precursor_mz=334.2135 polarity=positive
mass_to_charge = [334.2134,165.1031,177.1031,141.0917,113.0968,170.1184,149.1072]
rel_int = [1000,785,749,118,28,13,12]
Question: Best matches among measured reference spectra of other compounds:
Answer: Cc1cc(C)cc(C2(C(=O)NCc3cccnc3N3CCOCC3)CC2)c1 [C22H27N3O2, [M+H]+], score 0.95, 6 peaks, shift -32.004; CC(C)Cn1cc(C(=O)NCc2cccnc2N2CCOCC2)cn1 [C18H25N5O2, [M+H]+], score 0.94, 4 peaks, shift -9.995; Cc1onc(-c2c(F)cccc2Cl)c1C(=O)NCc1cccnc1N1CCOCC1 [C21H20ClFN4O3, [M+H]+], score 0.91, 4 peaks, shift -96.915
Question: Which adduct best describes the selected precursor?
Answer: [M+H]+
Question: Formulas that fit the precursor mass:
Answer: C11H27N9OS (+0.9 ppm), C16H32NO4P (-2.0 ppm), C17H32ClNO3 (-2.5 ppm), C18H27N3O3 (+2.9 ppm); 18 CHNOPSFCl formulas within 10 ppm
Question: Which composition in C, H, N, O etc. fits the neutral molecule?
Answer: C18H27N3O3
Question: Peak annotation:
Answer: 177.1031 C10H13N2O+, 165.1031 C9H13N2O+, 141.0917 C8H13O2+
Question: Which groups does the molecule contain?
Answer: amide, pyridine, morpholine
Question: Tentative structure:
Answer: CCC1OCCCC1C(=O)NCc1cccnc1N1CCOCC1
Question: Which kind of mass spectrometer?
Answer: Bruker timsTOF Pro 2
Question: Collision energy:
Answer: 20 eV
Question: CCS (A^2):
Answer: 184.1
